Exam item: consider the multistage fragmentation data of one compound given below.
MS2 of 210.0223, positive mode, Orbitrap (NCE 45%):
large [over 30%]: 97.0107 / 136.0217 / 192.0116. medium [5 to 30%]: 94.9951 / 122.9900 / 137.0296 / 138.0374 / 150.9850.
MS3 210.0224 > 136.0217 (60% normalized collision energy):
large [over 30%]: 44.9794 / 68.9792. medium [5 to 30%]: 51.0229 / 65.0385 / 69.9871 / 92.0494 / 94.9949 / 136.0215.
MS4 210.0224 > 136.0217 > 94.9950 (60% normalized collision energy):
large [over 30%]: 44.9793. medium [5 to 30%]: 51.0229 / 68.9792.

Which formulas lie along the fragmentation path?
C9H8NO3S+ -(C2H2O3)-> C7H6NS+ -(C2H3N)-> C5H3S+
adduct	[M+H]+
formula	C9H7NO3S
smiles	Cc1nc(-c2cc(C(=O)O)co2)cs1
